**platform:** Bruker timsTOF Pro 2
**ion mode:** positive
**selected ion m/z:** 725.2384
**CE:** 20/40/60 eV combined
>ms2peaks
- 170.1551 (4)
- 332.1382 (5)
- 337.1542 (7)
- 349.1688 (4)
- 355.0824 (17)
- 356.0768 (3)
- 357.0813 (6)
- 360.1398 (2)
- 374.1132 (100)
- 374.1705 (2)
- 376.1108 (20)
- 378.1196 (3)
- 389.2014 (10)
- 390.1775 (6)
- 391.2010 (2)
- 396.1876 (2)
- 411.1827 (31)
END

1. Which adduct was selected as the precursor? [2M+Na]+
2. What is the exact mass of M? 351.1237
3. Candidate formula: C18H22ClNO4
4. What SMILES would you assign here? COC1(CNC(=O)C2CC23CCOc2ccc(Cl)cc23)CCOC1
